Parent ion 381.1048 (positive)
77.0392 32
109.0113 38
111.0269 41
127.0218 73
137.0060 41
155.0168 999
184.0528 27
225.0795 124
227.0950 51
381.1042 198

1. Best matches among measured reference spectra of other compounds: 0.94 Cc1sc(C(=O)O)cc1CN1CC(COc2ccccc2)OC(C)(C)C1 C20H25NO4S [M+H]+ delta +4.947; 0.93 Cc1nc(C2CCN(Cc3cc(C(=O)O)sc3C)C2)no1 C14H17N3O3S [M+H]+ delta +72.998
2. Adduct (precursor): [M+H]+
3. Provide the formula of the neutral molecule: C18H21ClN2O3S
4. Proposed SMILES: c1cc(Cl)c(N2CCN(Cc3cc(C(=O)O)sc3C)CC2)cc1OC
5. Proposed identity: 4-{[4-(2-chloro-5-methoxyphenyl)piperazin-1-yl]methyl}-5-methylthiophene-2-carboxylic acid
6. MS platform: Bruker timsTOF Pro 2
7. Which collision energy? stepped 20/40/60 eV
